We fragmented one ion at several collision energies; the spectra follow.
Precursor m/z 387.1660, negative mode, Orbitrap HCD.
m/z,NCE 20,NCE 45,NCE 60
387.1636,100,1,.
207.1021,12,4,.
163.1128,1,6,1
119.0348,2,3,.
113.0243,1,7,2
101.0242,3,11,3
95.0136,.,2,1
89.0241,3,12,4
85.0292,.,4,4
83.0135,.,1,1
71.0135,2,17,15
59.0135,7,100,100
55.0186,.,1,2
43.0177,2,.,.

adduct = [M-H]-
fragments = 207.1021 C12H15O3-; 101.0242 C4H5O3-; 89.0241 C3H5O3-; 71.0135 C3H3O2-; 59.0135 C2H3O2-
formula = C18H28O9
np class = Fatty acids > Fatty acyl glycosides > Fatty acyl glycosides of mono- and disaccharides
smiles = O=C(O)CC1CCC(=O)C1CC=CCCOC1OC(CO)C(O)C(O)C1O
reported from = Solanum tuberosum, Origanum vulgare, Origanum dictamnus and others
